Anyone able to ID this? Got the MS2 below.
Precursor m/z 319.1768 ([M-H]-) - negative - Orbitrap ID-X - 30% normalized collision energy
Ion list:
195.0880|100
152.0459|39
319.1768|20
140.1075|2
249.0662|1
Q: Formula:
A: C16H24N4O3
Q: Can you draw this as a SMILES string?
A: COC(=O)c1nccc(NCCNC(=O)CC2CCCCC2)n1
